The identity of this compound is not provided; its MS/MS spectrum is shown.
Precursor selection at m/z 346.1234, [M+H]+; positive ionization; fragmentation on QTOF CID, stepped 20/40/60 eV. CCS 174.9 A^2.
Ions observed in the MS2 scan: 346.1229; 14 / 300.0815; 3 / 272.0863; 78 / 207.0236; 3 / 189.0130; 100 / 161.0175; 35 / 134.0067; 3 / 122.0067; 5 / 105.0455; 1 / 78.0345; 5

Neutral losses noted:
C3H6O2 (C3H6O2 (methyl acetate or propionic acid)) to 272.0863
Assigned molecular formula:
C17H19N3O3S
Proposed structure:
CCOC(=O)C1(C)CCCN1C(=O)c1csc(-c2ccccn2)n1
